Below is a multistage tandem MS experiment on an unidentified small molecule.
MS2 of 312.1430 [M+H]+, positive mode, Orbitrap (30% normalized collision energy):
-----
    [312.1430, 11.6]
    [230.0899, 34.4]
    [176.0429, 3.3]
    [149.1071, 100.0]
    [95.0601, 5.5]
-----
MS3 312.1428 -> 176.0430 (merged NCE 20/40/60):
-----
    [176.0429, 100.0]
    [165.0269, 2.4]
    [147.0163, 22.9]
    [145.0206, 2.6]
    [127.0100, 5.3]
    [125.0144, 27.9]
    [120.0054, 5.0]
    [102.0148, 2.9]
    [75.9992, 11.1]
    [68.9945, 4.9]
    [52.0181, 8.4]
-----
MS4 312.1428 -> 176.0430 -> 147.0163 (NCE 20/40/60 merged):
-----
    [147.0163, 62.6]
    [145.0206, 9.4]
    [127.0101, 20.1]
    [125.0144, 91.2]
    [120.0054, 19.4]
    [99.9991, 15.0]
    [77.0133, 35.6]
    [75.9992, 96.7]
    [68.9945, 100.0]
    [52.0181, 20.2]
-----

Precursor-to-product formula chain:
C14H17F3N5+ -(C8H12N2)-> C6H5F3N3+ -(CH3N)-> C5H2F3N2+
Which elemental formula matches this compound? C14H16F3N5. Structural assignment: c1(C2CCCCN2c2cc(C(F)(F)F)ncn2)cnn(C)c1.
